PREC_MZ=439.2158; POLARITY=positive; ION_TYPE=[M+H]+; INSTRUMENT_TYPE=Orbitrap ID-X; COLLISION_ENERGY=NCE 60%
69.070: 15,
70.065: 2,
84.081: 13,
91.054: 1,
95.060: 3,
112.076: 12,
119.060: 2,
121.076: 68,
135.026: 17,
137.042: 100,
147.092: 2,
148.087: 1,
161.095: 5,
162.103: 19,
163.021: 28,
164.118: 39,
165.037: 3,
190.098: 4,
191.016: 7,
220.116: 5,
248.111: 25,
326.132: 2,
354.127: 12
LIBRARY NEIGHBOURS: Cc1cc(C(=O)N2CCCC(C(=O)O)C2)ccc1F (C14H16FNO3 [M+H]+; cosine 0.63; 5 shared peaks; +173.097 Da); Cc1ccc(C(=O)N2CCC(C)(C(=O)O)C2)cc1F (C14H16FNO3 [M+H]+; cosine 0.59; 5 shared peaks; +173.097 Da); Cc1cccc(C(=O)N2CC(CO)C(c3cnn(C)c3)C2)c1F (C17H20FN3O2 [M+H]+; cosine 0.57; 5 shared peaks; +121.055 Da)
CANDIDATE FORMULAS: C24H30N4O2S (-1.0 ppm), C20H32F2O8 (+4.6 ppm), C22H29F3N4S (+4.6 ppm); 72 CHNOPSFCl formulas within 5 ppm
FORMULA: C24H30N4O2S
FRAGMENTS: 248.111 C14H18NOS+, 164.118 C9H14N3+, 163.021 C9H7OS+, 162.103 C9H12N3+, 137.042 C8H9S+, 135.026 C8H7S+, 121.076 C7H9N2+, 69.070 C5H9+
NAME: 1-[2-(PIPERIDINE-1-CARBONYL)-4,5,6,7-TETRAHYDRO-1-BENZOTHIOPHENE-5-CARBONYL]-4-(PYRIDIN-2-YL)PIPERAZINE
SMILES: O=C(c1cc2c(s1)CCC(C(=O)N1CCN(c3ccccn3)CC1)C2)N1CCCCC1
